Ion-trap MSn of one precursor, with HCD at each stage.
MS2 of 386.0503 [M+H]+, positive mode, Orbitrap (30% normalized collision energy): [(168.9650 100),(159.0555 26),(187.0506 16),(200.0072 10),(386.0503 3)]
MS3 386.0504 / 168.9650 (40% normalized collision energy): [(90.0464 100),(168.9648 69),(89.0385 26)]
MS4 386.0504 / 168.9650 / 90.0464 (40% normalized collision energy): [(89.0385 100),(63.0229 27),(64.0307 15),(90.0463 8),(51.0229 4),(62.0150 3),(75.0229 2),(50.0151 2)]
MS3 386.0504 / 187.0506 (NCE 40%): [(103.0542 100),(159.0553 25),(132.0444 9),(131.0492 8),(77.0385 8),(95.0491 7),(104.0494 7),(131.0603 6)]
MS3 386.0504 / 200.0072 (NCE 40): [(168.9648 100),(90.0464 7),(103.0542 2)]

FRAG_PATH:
C18H17BrN3O2+, minus C11H11N3O2 gives C7H6Br+, minus Br gives C7H6+
C18H17BrN3O2+, minus C8H10BrN gives C10H7N2O2+
C18H17BrN3O2+, minus C10H6N2O2 gives C8H11BrN+
{"formula": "C18H16BrN3O2", "smiles": "CN(Cc1ccccc1Br)C(=O)Cc1n[nH]c(=O)c2ccccc12"}
